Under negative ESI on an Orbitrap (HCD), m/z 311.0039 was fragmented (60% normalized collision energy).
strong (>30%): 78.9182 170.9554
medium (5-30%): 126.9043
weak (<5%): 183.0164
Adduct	[M-H]-
Formula	C12H13BrN2O3
Precursor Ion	C12H12BrN2O3-
Smiles	N(C(=O)C1CCC(C(=O)O)C1)c1ccc(Br)cn1
